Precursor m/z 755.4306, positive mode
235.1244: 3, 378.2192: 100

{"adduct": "[2M+H]+", "neutral_mass": "377.2115", "formula": "C20H28FN3O3", "smiles": "CCN1CCN(c2ccc(C(=O)N3CCC(C(=O)OC)CC3)cc2F)CC1", "instrument": "Bruker timsTOF Pro 2", "collision_energy": "40 eV", "ccs": "292.0"}
